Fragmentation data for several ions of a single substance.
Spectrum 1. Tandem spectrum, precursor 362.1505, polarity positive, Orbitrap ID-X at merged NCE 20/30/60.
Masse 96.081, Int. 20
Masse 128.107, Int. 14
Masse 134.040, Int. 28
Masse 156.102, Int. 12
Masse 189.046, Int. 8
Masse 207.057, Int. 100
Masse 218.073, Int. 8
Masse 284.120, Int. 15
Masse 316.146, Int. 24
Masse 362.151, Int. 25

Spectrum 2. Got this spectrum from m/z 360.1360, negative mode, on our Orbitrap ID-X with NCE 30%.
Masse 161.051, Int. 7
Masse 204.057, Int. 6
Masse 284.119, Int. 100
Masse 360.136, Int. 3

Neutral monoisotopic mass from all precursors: 361.1432 from 362.1505 as [M+H]+, 361.1433 from 360.1360 as [M-H]-.
1. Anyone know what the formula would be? C18H20FN3O4
2. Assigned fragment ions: from the [M+H]+ precursor, 316.146 C17H19FN3O2+, 284.120 C16H15FN3O+, 156.102 C8H14NO2+, 128.107 C7H14NO+, 96.081 C6H10N+
3. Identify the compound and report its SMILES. COCC1(C(=O)O)CCN(C(=O)c2cc(-c3ccc(F)cc3)n[nH]2)CC1
